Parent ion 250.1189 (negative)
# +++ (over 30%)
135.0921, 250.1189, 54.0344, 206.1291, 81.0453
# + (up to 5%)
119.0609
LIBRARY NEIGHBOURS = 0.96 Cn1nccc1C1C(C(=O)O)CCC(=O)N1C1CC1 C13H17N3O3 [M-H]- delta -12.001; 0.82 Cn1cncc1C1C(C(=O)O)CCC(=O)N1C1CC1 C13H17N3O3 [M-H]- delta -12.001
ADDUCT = [M-H]-
NEUTRAL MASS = 251.1270
FORMULA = C12H17N3O3
FRAGMENTS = 206.1291 C11H16N3O-; 135.0921 C8H11N2-; 119.0609 C7H7N2-; 81.0453 C4H5N2-; 54.0344 C3H4N-
NEUTRAL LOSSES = CO2 (carbon dioxide) to 206.1291
SMILES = CCN1C(=O)CCC(C(=O)O)C1c1ccnn1C
INSTRUMENT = Orbitrap ID-X
COLLISION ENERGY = stepped or merged NCE 20/30/60
